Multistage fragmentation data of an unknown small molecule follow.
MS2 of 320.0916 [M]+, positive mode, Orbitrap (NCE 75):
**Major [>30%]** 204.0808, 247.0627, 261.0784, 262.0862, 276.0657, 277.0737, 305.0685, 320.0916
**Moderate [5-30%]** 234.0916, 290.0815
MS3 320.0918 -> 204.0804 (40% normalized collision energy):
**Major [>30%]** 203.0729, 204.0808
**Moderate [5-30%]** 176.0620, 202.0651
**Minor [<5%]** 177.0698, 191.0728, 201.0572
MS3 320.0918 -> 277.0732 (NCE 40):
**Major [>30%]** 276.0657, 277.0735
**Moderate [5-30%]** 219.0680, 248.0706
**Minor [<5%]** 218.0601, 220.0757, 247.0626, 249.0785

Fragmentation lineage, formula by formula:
C19H14NO4+ -(C4H4O4)-> C15H10N+
C19H14NO4+ -(C2H3O)-> C17H11NO3+
1. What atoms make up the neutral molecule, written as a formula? C19H14NO4+
2. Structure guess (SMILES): c12cc3c(cc1c[n+]1c(c2)-c2cc4c(cc2CC1)OCO4)OCO3
3. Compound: Pseudocoptisine
